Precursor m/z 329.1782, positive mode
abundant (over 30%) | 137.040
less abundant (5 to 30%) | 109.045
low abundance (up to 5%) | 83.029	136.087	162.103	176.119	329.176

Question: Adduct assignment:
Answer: [M+H]+
Question: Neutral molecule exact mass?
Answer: 328.1699
Question: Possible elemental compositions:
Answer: C15H22F2N4O2 (-0.5 ppm), C20H25ClN2 (+0.9 ppm), C18H21FN4O (+3.0 ppm), C14H30Cl2N2O2 (+7.6 ppm), C16H31Cl2FO (-8.2 ppm); 38 CHNOPSFCl formulas within 10 ppm
Question: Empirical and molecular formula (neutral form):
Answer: C18H21FN4O
Question: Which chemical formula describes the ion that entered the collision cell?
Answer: C18H22FN4O+
Question: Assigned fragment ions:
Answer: 137.040 C8H6FO+, 109.045 C7H6F+
Question: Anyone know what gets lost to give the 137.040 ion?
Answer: C10H16N4
Question: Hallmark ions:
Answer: 109.045 = fluorobenzyl
Question: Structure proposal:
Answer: Cc1cc(C(=O)N2CCCC(c3nncn3C3CC3)C2)ccc1F
Question: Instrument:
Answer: Bruker timsTOF Pro 2
Question: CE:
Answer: 40 eV
Question: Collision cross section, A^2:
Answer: 178.7
